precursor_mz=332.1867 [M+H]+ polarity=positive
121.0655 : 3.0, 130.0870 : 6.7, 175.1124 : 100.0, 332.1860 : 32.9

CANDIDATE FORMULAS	C16H26FNO5 (-0.2 ppm), C14H28F3NO2S (+0.4 ppm), C19H25NO4 (+3.2 ppm), C17H22FN5O (-4.3 ppm), C13H26N5O3P (+6.3 ppm); 27 CHNOPSFCl formulas within 10 ppm
FORMULA	C19H25NO4
FRAGMENTS	175.1124 C12H15O+; 130.0870 C6H12NO2+; 121.0655 C8H9O+
GROUPS	carboxylic acid, amide, methoxy, benzene ring, pyrrolidine
NAME	1-[1-(3-methoxyphenyl)cyclopentanecarbonyl]-3-methylpyrrolidine-3-carboxylic acid
SMILES	C1CN(C(=O)C2(c3cccc(OC)c3)CCCC2)CC1(C)C(=O)O
INSTRUMENT	Bruker timsTOF Pro 2
COLLISION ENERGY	20 eV
CCS	176.8
